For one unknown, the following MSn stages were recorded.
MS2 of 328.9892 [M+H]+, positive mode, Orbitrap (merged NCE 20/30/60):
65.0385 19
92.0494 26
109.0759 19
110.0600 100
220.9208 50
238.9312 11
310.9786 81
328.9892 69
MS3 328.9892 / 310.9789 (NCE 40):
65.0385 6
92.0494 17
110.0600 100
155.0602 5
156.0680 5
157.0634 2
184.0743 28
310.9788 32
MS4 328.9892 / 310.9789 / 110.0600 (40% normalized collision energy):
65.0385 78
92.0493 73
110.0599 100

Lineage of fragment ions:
C10H10IN4O+, minus H2O gives C10H8IN4+
Q: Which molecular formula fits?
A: C10H9IN4O
Q: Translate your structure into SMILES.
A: O=C(NCc1ccccn1)c1[nH]ncc1I
